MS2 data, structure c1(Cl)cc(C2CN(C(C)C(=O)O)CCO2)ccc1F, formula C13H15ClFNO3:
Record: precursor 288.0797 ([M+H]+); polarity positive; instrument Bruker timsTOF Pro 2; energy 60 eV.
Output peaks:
101.0395; I=87
120.0376; I=65 C8H5F+
121.0456; I=61 C8H6F+
135.0486; I=56 C8H6FN+
143.0065; I=155 C7H5ClF+
146.0534; I=69 C10H7F+
148.0564; I=999 C9H7FN+
149.0638; I=297 C9H8FN+
155.0062; I=60 C8H5ClF+
169.0100; I=55
182.0175; I=244 C9H6ClFN+
184.0331; I=62 C9H8ClFN+
Ion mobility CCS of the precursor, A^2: 167.3
